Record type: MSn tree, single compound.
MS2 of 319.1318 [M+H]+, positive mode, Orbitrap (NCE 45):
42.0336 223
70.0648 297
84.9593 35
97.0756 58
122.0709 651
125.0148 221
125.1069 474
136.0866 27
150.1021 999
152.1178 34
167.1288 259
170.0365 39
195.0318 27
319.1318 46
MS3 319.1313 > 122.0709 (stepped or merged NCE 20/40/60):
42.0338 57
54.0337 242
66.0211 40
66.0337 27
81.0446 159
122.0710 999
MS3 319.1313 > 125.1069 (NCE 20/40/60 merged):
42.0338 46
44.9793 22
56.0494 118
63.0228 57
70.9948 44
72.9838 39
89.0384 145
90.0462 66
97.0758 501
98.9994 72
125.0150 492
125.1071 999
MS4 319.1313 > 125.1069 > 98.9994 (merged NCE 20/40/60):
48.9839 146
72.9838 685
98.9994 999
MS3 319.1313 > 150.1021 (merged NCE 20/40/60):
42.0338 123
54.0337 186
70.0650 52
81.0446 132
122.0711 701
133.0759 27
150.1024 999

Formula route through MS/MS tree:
C16H20ClN4O+ -(C10H12ClNO)-> C6H8N3+
C16H20ClN4O+ -(C9H7ClN2O)-> C7H13N2+
C16H20ClN4O+ -(C8H8ClNO)-> C8H12N3+
- Empirical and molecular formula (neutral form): C16H19ClN4O
- What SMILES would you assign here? CCn1nc(C)c(C=NNC(=O)Cc2ccc(Cl)cc2)c1C
